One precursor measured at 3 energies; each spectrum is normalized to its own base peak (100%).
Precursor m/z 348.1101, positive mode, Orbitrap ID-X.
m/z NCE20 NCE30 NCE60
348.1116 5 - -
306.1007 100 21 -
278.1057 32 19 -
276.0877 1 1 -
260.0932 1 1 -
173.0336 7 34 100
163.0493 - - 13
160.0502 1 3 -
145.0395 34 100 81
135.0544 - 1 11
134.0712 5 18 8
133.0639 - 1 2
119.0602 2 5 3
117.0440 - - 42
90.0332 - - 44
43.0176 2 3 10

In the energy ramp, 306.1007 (C16H12N5O2+) starts as the base peak and 173.0336 (C9H5N2O2+) ends as it.
Ion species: [M+H]+. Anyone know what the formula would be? C18H13N5O3. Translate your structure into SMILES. Cc1nc(-c2cccc(NC(=O)c3ccc(-c4ncon4)cc3)c2)no1.
